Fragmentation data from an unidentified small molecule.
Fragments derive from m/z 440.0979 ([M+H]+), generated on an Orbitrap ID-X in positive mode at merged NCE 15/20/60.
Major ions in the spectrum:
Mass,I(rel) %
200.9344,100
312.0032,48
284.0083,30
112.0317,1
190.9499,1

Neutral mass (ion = [M+H]+): 440.0979 - 1.0073 = 439.0906 Da.
Allowing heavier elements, C19H23BrFN3O3 fits at -0.1 ppm (RDBE 9).
Main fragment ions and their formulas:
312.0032 C13H12BrFNO2+, loss of C6H12N2O
284.0083 C12H12BrFNO+, loss of C7H12N2O2
200.9344 C7H3BrFO+, loss of C12H21N3O2
So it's CC1CCNC(=O)C1NC(=O)C1CCCCN1C(=O)c1ccc(Br)c(F)c1, which fits C19H23BrFN3O3.
